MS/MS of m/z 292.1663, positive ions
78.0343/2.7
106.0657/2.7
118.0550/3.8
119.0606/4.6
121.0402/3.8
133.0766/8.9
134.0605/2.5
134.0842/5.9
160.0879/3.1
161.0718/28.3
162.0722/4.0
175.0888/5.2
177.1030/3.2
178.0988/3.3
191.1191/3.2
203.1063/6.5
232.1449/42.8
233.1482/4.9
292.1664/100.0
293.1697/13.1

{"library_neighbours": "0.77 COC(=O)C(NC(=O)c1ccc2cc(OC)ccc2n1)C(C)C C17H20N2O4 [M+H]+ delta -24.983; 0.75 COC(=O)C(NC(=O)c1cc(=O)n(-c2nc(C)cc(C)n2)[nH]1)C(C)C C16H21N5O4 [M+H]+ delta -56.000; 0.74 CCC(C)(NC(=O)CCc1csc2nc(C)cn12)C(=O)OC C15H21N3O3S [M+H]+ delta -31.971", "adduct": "[M+H]+", "formula": "C15H21N3O3", "fragments": "232.1449 C13H18N3O+, 175.0888 C10H11N2O+, 161.0718 C9H9N2O+, 134.0842 C8H10N2+, 133.0766 C8H9N2+, 121.0402 C6H5N2O+, 119.0606 C7H7N2+, 118.0550 C7H6N2+", "smiles": "c1(NC2CC2)ccc(C(=O)NC(C)(CC)C(=O)OC)cn1", "name": "methyl 2-{[6-(cyclopropylamino)pyridin-3-yl]formamido}-2-methylbutanoate", "instrument": "Bruker timsTOF Pro 2", "collision_energy": "stepped 20/40/60 eV", "ccs": "175.7"}
